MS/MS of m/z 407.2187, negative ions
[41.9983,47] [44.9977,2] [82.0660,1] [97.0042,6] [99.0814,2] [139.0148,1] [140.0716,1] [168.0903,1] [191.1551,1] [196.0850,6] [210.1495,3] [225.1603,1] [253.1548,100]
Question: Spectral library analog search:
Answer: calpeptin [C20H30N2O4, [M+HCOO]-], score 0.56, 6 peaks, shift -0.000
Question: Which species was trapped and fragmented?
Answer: [M+HCOO]-
Question: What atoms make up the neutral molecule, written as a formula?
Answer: C20H30N2O4
Question: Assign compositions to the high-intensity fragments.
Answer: 253.1548 C13H21N2O3-, 210.1495 C12H20NO2-, 196.0850 C9H12N2O3-, 41.9983 CNO-
Question: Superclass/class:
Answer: Amino acids, peptides, and analogues
Question: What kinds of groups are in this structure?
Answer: amide, aldehyde, carbamate, benzene ring
Question: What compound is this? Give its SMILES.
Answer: CCC(C)C(NC(=O)OCc1ccccc1)C(=O)NC(C=O)CC(C)C
Question: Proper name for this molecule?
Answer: Z-Ile-Leu-aldehyde
Question: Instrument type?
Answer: Orbitrap ID-X, MSn scans merged into one pseudo-MS2
Question: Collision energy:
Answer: merged NCE 15/20/40/60
